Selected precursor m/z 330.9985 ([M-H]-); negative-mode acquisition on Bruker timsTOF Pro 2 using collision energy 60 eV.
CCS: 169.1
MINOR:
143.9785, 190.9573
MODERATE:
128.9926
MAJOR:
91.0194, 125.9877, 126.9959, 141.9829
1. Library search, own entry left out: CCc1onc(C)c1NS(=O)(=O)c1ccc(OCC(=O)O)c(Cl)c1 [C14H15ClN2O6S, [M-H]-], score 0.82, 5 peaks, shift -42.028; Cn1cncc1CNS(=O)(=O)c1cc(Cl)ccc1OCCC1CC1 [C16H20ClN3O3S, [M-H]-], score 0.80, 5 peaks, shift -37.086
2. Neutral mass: 332.0056
3. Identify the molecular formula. C12H13ClN2O3S2
4. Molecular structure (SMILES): Cc1ncsc1CN(C)S(=O)(=O)c1cccc(Cl)c1O
